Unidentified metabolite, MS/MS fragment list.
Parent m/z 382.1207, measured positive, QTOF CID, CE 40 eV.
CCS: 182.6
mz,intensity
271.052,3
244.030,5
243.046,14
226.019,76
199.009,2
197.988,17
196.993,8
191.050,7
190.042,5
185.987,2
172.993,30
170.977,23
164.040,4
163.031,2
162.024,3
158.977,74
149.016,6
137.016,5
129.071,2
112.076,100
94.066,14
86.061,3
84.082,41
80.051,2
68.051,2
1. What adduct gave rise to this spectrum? [M+H]+
2. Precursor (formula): C17H22Cl2N5O+
3. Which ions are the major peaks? 271.052 C11H13Cl2N4+, 172.993 C8H7Cl2+, 170.977 C8H5Cl2+, 158.977 C7H5Cl2+, 137.016 C8H6Cl+, 112.076 C6H10NO+, 94.066 C6H8N+, 84.082 C5H10N+
4. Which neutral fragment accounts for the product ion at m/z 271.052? C6H9NO
5. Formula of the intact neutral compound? C17H21Cl2N5O
6. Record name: N-({1-[2-(2,5-dichlorophenyl)ethyl]-1H-1,2,3-triazol-4-yl}methyl)piperidine-4-carboxamide
7. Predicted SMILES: Clc1ccc(Cl)c(CCn2cc(CNC(=O)C3CCNCC3)nn2)c1
